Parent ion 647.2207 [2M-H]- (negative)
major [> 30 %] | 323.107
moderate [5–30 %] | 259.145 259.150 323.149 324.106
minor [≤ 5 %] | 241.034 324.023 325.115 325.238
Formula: C15H20N2O4S
Fragments: 323.107 C15H19N2O4S-
Smiles: CC1(NC(=O)c2ccc(S(N)(=O)=O)cc2)CCOC1C1CC1
Name: N-(2-cyclopropyl-3-methyloxolan-3-yl)-4-sulfamoylbenzamide
Instrument: Bruker timsTOF Pro 2
Collision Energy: stepped 20/40/60 eV
Ccs: 246.2
